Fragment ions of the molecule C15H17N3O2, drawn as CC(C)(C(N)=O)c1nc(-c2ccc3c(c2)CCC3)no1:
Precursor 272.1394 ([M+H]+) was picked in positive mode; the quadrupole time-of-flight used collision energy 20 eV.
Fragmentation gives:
Abundant, > 30 %:
185.071 [C11H9N2O+]; 199.124 [C13H15N2+]; 159.092 [C10H11N2+]; 86.060 [C4H8NO+]
Less abundant, 5–30 %:
272.139 [C15H18N3O2+]; 114.056
